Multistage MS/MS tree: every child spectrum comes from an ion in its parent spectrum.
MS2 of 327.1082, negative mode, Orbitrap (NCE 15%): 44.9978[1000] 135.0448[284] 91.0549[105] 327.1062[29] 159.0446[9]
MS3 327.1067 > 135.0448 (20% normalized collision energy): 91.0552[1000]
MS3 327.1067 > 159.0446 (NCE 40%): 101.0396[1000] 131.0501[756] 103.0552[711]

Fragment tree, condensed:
C15H19O8- -(C7H12O6)-> C8H7O2-
C15H19O8- -(C5H12O6)-> C10H7O2-
Adduct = [M+HCOO]-
Formula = C14H18O6
Smiles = CC1OC(OC(=O)Cc2ccccc2)C(O)C(O)C1O
Name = Phenylacetyl 6-deoxy-alpha-L-talopyranoside
